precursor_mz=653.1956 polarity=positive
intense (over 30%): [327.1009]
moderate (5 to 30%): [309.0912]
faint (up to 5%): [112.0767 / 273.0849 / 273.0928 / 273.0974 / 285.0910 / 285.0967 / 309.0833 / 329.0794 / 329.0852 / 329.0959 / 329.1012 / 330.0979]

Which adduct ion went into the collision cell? [2M+H]+
Molecular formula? C14H18N2O5S
Any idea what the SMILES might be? CN1CCN(S(=O)(=O)c2ccc(CC(=O)O)cc2)CCC1=O
Instrument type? Bruker timsTOF Pro 2
CE: 40 eV
Collision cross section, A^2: 236.9
